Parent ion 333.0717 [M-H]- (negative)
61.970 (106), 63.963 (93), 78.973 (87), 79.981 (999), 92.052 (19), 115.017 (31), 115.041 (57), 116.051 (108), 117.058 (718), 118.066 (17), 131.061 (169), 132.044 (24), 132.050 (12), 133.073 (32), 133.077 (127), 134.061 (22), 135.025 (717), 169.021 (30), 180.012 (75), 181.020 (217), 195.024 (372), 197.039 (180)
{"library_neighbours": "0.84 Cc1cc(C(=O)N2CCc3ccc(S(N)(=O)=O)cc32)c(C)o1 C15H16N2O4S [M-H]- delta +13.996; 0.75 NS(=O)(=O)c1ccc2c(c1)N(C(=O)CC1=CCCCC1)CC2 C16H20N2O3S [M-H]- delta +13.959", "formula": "C16H15FN2O3S", "rdbe": "10", "smiles": "NS(=O)(=O)c1ccc2c(c1)N(C(=O)Cc1ccccc1F)CC2", "instrument": "Bruker timsTOF Pro 2", "collision_energy": "60 eV", "ccs": "175.0"}
